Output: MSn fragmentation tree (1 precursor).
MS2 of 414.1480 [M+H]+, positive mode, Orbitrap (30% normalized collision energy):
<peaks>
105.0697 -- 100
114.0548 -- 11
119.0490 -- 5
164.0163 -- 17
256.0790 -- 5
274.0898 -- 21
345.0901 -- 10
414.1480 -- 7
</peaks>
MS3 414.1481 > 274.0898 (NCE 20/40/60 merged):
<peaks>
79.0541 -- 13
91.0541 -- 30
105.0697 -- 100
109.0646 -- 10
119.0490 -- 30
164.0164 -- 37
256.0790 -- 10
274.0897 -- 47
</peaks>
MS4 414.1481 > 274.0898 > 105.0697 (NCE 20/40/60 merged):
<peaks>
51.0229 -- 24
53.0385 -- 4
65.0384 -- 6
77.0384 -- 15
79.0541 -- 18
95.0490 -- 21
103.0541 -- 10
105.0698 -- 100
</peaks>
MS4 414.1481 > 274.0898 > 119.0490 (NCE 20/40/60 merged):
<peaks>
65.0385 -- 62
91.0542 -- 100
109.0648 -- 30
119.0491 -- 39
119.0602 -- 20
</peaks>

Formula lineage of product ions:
C21H24N3O4S+ -(C6H8N2O2)-> C15H16NO2S+ -(C7H7NO2S)-> C8H9+
Formula: C21H23N3O4S. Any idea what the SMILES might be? Cc1cccc(CN2N=C(C(=O)N3CCOCC3)S(=O)(=O)c3ccc(C)cc32)c1.
